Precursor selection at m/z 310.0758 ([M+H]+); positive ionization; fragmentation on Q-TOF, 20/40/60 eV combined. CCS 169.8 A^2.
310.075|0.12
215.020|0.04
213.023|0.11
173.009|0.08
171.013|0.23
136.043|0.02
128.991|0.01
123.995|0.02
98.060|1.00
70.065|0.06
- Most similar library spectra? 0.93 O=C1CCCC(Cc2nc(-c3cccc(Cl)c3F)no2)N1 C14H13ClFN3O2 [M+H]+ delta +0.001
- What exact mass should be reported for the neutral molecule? 309.0680
- Which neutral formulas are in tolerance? C16H17Cl2NO (-0.6 ppm), C14H13ClFN3O2 (+1.6 ppm), C17H9F2N3O (-9.2 ppm); 59 CHNOPSFCl formulas within 10 ppm
- Empirical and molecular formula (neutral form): C14H13ClFN3O2
- Functional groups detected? lactam, benzene ring, aryl fluoride, aryl chloride
- Best-matching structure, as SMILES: C(c1nc(-c2ccc(Cl)cc2F)no1)C1CCCC(=O)N1
